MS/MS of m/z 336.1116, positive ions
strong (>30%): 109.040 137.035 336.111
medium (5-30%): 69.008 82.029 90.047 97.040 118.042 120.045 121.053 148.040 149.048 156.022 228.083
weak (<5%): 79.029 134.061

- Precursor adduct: [M+H]+
- What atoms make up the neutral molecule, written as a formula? C16H18ClN3O3
- Assign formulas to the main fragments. 156.022 C7H7ClNO+, 148.040 C8H6NO2+, 137.035 C6H5N2O2+, 134.061 C8H8NO+, 120.045 C7H6NO+, 109.040 C5H5N2O+, 97.040 C4H5N2O+, 79.029 C4H3N2+
- Proposed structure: c1cc(OCC(C)C)c(Cl)cc1NC(=O)Cn1cccnc1=O
- Which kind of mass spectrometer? Bruker timsTOF Pro 2
- Which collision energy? 20/40/60 eV combined
- CCS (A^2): 189.4
